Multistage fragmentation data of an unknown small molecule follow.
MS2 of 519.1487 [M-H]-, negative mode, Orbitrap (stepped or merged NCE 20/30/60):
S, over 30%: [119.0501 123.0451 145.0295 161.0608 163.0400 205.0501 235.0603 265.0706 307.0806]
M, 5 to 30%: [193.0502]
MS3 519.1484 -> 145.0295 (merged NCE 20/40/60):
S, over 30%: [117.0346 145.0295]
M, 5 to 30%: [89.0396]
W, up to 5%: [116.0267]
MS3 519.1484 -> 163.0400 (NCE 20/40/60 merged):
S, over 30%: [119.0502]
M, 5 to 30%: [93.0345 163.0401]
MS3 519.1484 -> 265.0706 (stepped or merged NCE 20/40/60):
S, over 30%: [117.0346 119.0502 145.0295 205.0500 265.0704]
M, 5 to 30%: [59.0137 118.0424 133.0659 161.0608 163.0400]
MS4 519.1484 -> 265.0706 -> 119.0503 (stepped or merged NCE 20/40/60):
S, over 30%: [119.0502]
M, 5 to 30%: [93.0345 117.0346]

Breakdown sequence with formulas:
C25H27O12- -(C16H22O10)-> C9H5O2-
C25H27O12- -(C16H20O9)-> C9H7O3-
C25H27O12- -(C12H14O6)-> C13H13O6- -(C5H6O5)-> C8H7O-
1. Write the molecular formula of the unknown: C25H28O12
2. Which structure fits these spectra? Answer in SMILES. C=C1C(O)CC2C(C(=O)O)=COC(OC3OC(COC(=O)C=Cc4ccc(O)cc4)C(O)C(O)C3O)C12
